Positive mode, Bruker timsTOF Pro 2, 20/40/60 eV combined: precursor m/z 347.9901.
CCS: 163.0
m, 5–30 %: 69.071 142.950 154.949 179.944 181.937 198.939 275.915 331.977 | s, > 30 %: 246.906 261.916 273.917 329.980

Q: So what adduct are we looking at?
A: [M+H]+
Q: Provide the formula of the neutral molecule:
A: C12H14BrNO4S
Q: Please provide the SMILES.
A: CC1CCN(S(=O)(=O)c2cc(Br)ccc2C(=O)O)C1
